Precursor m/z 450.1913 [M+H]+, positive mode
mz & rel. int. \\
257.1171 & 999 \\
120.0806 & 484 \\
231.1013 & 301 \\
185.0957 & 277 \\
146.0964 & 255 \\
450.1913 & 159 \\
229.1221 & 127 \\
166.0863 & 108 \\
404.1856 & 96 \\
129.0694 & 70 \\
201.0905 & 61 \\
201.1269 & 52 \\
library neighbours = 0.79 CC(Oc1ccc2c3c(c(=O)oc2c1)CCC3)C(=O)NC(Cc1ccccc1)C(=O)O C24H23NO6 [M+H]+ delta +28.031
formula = C26H27NO6
precursor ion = C26H28NO6+
neutral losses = CH2O2 (formic acid (or H2O + CO)) to 404.1856
class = Amino acids, peptides, and analogues
groups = carboxylic acid; amide; benzene ring
smiles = Cc1c(OC(C)C(=O)NC(Cc2ccccc2)C(=O)O)ccc2c3c(c(=O)oc12)CCCC3
instrument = Orbitrap ID-X
collision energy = NCE 20/30/60 merged
